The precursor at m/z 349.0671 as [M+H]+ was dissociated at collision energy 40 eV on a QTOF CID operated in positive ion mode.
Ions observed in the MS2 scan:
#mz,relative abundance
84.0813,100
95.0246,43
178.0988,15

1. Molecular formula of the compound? C15H17BrN4O
2. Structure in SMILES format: O=C(c1cn[nH]c1)N1CCCC(Nc2cccc(Br)c2)C1
3. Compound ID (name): N-(3-bromophenyl)-1-(1H-pyrazole-4-carbonyl)piperidin-3-amine
